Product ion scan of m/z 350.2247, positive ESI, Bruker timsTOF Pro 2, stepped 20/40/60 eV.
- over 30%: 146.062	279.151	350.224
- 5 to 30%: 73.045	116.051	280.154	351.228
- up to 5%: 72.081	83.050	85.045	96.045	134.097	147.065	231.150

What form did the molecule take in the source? [M+H]+. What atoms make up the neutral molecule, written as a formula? C19H28FN3O2. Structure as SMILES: Cc1ccc(C(CNC(=O)N2CCC(F)(CO)C2)N2CCCC2)cc1.
